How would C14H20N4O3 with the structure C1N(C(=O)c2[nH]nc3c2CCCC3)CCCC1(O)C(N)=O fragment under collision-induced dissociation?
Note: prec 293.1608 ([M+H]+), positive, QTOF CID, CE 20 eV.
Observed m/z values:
293.1624 ... 1000 [C14H21N4O3+], 248.1399 ... 276 [C13H18N3O2+], 149.0716 ... 379 [C8H9N2O+], 145.1075 ... 20, 145.0980 ... 154 [C6H13N2O2+], 127.0878 ... 86 [C6H11N2O+],
110.0613 ... 25 [C6H8NO+]
Collision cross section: 166.2
